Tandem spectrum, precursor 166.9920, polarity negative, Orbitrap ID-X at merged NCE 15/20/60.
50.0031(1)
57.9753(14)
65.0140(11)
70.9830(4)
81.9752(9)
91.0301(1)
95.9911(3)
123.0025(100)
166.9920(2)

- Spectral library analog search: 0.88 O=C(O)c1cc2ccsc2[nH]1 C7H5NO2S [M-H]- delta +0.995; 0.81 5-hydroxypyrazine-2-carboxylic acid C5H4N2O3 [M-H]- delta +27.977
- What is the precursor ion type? [M-H]-
- Formula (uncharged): C6H4N2O2S
- SMILES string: O=C(O)c1csc2cncn12
